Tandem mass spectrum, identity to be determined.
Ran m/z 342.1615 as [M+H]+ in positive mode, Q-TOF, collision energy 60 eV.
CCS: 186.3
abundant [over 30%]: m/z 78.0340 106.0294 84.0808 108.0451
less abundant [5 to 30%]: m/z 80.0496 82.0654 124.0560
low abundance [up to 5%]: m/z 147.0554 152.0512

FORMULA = C19H20FN3O2
NAME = N-(4-fluorophenyl)-N-methyl-1-(pyridine-3-carbonyl)piperidine-2-carboxamide
SMILES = CN(C(=O)C1CCCCN1C(=O)c1cccnc1)c1ccc(F)cc1
